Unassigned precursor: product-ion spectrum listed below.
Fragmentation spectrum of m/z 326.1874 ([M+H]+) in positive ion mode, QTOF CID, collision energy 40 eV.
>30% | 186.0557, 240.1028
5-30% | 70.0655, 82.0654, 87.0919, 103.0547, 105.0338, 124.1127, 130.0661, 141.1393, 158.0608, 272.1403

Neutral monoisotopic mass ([M+H]+): 326.1874 - 1.0073 = 325.1801 Da
Against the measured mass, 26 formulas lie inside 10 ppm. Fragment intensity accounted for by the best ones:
C11H25ClFN7O +2.5 ppm, 84%
C10H25FN7O2P +3.0 ppm, 90%
C19H23N3O2 +3.4 ppm, 100%
C9H21F2N9O2 +4.6 ppm, 87%
With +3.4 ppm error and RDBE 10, C19H23N3O2 fits the fragments better than the alternatives.
Main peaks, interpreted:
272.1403 C15H18N3O2+, loss of C4H6
240.1028 C15H14NO2+, loss of C4H10N2
186.0557 C11H8NO2+, loss of C8H16N2
158.0608 C10H8NO+, loss of C9H16N2O
141.1393 C8H17N2+, loss of C11H7NO2
130.0661 C9H8N+, loss of C10H16N2O2
124.1127 C8H14N+, loss of C11H10N2O2
87.0919 C4H11N2+, loss of C15H13NO2
70.0655 C4H8N+, loss of C15H16N2O2; pyrrolinium (proline/pyrrolidine immonium)
Our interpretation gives N-[1-(cyclopropylmethyl)pyrrolidin-3-yl]-2-(5-phenyl-1,2-oxazol-3-yl)acetamide (C19H23N3O2): O=C(Cc1cc(-c2ccccc2)on1)NC1CCN(CC2CC2)C1
